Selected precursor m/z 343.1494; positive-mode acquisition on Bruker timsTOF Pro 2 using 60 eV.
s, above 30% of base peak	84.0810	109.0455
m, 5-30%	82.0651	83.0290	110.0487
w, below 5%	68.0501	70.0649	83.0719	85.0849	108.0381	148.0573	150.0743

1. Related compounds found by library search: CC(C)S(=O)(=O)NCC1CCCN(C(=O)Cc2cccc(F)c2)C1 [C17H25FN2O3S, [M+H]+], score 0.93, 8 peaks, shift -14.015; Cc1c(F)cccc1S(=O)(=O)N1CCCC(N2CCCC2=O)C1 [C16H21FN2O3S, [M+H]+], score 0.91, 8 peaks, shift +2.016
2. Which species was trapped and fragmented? [M+H]+
3. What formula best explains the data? C16H23FN2O3S
4. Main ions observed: 109.0455 C7H6F+; 84.0810 C5H10N+; 82.0651 C5H8N+; 68.0501 C4H6N+
5. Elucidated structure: O=C(Cc1cccc(F)c1)N1CCC(N(C)S(=O)(=O)CC)CC1
6. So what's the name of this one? N-{1-[2-(3-fluorophenyl)acetyl]piperidin-4-yl}-N-methylethane-1-sulfonamide
